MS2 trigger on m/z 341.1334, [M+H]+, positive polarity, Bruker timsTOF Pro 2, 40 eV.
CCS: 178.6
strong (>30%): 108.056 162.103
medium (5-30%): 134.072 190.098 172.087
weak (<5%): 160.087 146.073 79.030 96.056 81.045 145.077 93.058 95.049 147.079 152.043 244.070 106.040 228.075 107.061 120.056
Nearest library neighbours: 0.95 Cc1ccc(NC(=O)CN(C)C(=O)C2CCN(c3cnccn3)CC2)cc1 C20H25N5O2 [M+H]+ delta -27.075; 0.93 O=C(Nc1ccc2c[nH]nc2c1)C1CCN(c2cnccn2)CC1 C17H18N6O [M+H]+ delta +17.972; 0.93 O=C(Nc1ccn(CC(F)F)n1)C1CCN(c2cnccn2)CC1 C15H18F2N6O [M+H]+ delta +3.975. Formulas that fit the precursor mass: C14H15F3N6O (+0.5 ppm), C14H23F3N2S2 (+1.9 ppm), C11H22ClFN6OS (+3.8 ppm), C8H17F5N6O3 (-6.2 ppm), C13H25FN2O3S2 (-8.6 ppm); 68 CHNOPSFCl formulas within 10 ppm. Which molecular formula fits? C14H15F3N6O. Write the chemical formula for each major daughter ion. 190.098 C10H12N3O+; 172.087 C10H10N3+; 162.103 C9H12N3+; 160.087 C9H10N3+; 134.072 C7H8N3+; 108.056 C5H6N3+; 96.056 C4H6N3+. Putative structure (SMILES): O=C(Nc1cc(C(F)(F)F)n[nH]1)C1CCN(c2cnccn2)CC1.
